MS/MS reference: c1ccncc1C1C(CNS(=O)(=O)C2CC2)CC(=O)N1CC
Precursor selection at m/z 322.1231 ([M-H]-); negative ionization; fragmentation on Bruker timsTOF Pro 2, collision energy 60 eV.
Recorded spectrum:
63.964 = 13 [O2S-] / 78.973 = 10 [HNO2S-] / 79.981 = 85 [H2NO2S-] / 116.050 = 11 [C8H6N-] / 118.066 = 11 [C8H8N-] / 120.012 = 100 [C3H6NO2S-]
Collision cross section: 175.4
